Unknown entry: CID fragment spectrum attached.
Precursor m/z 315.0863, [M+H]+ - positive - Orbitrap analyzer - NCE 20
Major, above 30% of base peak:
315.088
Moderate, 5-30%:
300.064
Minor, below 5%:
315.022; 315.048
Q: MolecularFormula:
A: C17H14O6
Q: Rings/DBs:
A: 11
Q: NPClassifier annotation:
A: Shikimates and Phenylpropanoids > Flavonoids
Q: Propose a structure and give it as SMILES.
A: COc1cc(O)c2c(=O)c(OC)c(-c3ccc(O)cc3)oc2c1
Q: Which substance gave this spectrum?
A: Kumatakenin
Q: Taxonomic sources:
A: Glycyrrhiza glabra, Chiliadenus iphionoides, Glycyrrhiza aspera and others
